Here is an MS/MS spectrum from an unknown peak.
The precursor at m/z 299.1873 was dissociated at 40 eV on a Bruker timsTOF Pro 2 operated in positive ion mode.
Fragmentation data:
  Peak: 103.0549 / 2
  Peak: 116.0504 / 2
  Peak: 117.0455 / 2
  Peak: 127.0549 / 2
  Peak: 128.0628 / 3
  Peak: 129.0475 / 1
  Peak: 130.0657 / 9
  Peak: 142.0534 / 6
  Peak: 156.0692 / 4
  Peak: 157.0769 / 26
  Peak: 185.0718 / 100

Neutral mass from [M+H]+: 299.1873 - 1.0073 = 298.1800 Da.
17 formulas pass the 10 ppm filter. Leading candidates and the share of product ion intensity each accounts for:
C14H23FN4O2 -1.6 ppm, 3%
C17H22N4O +2.2 ppm, 99%
C15H27N2O2P -3.3 ppm, 2%
C9H26N6O3S +4.4 ppm, 64%
C10H19FN10 +7.4 ppm, 17%
best_formula=C17H22N4O ppm_error=+2.2 rdbe=9
Sub-formulas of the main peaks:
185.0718 C11H9N2O+, loss of C6H14N2
157.0769 C10H9N2+, loss of C7H14N2O
156.0692 C10H8N2+, loss of C7H15N2O
142.0534 C9H6N2+, loss of C8H17N2O
130.0657 C9H8N+, loss of C8H15N3O
Candidate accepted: c1(C)cnn(-c2ccc(C(=O)N3CCC(N)CC3C)cc2)c1, C17H22N4O.
